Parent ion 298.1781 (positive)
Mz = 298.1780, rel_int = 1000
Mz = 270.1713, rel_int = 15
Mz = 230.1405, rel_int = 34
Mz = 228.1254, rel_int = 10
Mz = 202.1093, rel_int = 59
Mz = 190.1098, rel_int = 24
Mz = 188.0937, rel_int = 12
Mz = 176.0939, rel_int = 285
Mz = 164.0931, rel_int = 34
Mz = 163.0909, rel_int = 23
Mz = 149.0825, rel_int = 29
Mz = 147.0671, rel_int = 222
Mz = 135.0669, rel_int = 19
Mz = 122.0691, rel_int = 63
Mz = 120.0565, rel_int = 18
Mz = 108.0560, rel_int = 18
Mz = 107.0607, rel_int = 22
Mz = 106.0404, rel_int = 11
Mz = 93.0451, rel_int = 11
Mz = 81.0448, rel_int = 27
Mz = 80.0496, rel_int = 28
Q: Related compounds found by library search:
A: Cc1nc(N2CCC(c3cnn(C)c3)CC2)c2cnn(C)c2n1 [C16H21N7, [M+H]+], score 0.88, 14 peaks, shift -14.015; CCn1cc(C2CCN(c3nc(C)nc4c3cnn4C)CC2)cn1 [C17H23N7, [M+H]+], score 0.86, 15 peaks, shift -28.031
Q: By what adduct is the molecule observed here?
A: [M+H]+
Q: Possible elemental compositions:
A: C15H19N7 (+2.1 ppm), C10H25FN5O2P (-7.3 ppm), C9H24ClN7O2 (+9.5 ppm); 19 CHNOPSFCl formulas within 10 ppm
Q: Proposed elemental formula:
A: C15H19N7
Q: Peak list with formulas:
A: 230.1405 C12H16N5+; 202.1093 C10H12N5+; 176.0939 C8H10N5+; 164.0931 C7H10N5+; 147.0671 C7H7N4+
Q: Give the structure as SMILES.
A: c12cnn(C)c1nc(C)nc2N1CCC(c2cn[nH]c2)CC1
Q: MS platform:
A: Bruker timsTOF Pro 2
Q: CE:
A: stepped 20/40/60 eV
Q: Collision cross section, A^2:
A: 174.9
